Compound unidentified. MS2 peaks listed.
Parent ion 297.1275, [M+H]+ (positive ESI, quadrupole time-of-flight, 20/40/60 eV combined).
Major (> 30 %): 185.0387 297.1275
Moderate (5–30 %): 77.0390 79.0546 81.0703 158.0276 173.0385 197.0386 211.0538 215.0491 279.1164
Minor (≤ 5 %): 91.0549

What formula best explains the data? C14H20N2O3S. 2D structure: COC(=O)c1sc(NCC2CCC(C3CC3)O2)nc1C.
